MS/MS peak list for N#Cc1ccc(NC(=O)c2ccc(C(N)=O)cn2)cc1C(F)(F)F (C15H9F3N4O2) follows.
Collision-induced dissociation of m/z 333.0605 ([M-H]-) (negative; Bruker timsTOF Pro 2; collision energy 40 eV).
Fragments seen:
mz 121.0408 abund 0.07;
mz 143.0057 abund 0.09;
mz 163.0114 abund 0.11;
mz 168.0062 abund 0.11;
mz 170.9995 abund 0.08;
mz 186.0180 abund 0.11;
mz 191.0063 abund 0.49;
mz 211.0124 abund 1.00;
mz 247.0535 abund 0.03;
mz 250.0390 abund 0.04;
mz 262.0588 abund 0.07;
mz 333.0602 abund 0.17
Collision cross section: 174.3
